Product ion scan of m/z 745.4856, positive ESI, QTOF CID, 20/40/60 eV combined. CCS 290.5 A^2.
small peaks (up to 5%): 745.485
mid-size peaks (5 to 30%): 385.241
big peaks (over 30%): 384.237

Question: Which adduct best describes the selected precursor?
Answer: [2M+Na]+
Question: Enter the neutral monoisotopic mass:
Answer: 361.2478
Question: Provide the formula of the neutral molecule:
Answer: C19H31N5O2
